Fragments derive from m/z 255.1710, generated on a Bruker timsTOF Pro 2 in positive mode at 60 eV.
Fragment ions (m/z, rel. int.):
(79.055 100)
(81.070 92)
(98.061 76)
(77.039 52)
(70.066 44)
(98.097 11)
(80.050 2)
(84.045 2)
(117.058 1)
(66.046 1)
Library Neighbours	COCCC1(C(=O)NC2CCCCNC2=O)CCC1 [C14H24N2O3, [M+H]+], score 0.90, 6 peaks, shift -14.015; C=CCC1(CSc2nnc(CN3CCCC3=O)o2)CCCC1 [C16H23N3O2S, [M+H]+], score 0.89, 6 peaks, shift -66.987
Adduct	[M+H]+
Candidate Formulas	C10H23FN2O4 (-1.8 ppm), C13H22N2O3 (+2.7 ppm), C11H24F2N2S (+3.5 ppm), C11H19FN6 (-7.1 ppm); 8 CHNOPSFCl formulas within 10 ppm
Formula	C13H22N2O3
Groups	amide, lactam, methoxy
Smiles	COCC1(CNC(=O)C2CCCC(=O)N2)CCC1
